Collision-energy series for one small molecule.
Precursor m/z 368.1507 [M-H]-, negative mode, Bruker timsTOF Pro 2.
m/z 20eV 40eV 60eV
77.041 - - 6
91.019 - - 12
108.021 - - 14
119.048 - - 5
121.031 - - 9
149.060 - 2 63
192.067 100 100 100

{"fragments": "192.067 C10H10NO3-, 149.060 C9H9O2-, 108.021 C6H4O2-, 91.019 C6H3O-", "formula": "C21H23NO5", "smiles": "CCC(CNC(=O)c1ccc2c(c1)OCCCO2)(C(=O)O)c1ccccc1", "name": "2-{[(3,4-dihydro-2H-1,5-benzodioxepin-7-yl)formamido]methyl}-2-phenylbutanoic acid"}
